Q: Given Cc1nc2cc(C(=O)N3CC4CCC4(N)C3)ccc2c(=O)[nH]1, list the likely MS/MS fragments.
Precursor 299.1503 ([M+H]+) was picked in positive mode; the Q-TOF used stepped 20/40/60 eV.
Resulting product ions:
299.1507 (int. 36) C16H19N4O2+; 282.1244 (int. 18) C16H16N3O2+
281.1408 (int. 4) C16H17N4O+; 239.0932 (int. 6) C13H11N4O+
204.0773 (int. 7) C10H10N3O2+; 187.0510 (int. 100) C10H7N2O2+
159.0562 (int. 18) C9H7N2O+; 118.0296 (int. 51)
96.0809 (int. 4) C6H10N+; 90.0345 (int. 7)
79.0551 (int. 2) C6H7+; 77.0397 (int. 3) C6H5+
CCS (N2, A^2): 197.1
